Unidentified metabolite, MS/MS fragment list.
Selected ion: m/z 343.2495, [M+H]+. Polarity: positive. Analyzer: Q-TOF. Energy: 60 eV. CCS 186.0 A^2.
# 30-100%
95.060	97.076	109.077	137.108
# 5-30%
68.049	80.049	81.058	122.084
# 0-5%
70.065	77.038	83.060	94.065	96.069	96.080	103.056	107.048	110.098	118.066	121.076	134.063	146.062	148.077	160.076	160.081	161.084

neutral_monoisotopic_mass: 342.2420. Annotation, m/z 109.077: C6H9N2+. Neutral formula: C20H30N4O. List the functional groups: methoxy, secondary amine, aniline nitrogen, benzene ring, piperidine, pyrazole. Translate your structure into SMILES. COc1cccc(N2CCC(NCc3cn(C)nc3C(C)C)CC2)c1.
